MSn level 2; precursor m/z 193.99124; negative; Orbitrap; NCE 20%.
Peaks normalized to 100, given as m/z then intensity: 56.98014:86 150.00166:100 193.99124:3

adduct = [M-H]-
neutral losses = CO2 (carbon dioxide) to 150.00166
formula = C8H5NO3S
rdbe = 7
groups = carboxylic acid, furan, thiazole
smiles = O=C(O)c1cnc(-c2ccoc2)s1
